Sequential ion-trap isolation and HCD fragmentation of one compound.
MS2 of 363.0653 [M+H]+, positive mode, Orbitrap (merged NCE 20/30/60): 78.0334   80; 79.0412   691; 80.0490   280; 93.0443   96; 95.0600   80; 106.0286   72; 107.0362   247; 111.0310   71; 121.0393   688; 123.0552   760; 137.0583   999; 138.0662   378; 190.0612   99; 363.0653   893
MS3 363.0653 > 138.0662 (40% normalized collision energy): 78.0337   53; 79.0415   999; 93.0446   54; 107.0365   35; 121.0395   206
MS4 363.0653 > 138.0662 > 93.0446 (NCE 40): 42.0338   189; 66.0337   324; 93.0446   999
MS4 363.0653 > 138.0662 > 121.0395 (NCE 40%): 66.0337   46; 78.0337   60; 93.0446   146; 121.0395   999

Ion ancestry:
C16H13ClFN4O3+ -(C10H5ClFNO2)-> C6H8N3O+ -(CH3NO)-> C5H5N2+
C16H13ClFN4O3+ -(C10H5ClFNO2)-> C6H8N3O+ -(H3N)-> C6H5N2O+
FORMULA	C16H12ClFN4O3
CLASS	Phenylpyrrolidines
SMILES	O=C(NNC1CC(=O)N(c2ccc(F)c(Cl)c2)C1=O)c1ccncc1
